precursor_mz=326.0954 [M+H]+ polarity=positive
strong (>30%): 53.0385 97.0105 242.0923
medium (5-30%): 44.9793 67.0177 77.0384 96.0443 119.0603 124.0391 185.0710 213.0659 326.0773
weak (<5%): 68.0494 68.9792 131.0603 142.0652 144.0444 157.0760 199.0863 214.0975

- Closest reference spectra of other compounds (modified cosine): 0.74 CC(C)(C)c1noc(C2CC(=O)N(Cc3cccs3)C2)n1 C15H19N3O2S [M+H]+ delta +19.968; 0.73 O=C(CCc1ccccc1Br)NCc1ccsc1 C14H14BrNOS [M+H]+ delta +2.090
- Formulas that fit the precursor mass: C9H19N5O4S2 (+0.9 ppm), C17H15N3O2S (-1.2 ppm), C25H11N (-3.2 ppm), C19H16ClNO2 (+3.6 ppm), C12H18F3N3S2 (-4.0 ppm); 34 CHNOPSFCl formulas within 5 ppm
- Elemental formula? C17H15N3O2S
- Can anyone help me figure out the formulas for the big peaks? 242.0923 C13H12N3O2+, 213.0659 C12H9N2O2+, 185.0710 C11H9N2O+, 119.0603 C7H7N2+, 97.0105 C5H5S+, 96.0443 C5H6NO+, 67.0177 C4H3O+, 53.0385 C4H5+
- Give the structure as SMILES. O=C1CC(c2nc(-c3ccccc3)no2)CN1Cc1cccs1
- MS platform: Orbitrap ID-X, MSn scans merged into one pseudo-MS2
- Energy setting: stepped or merged NCE 15/20/40/60
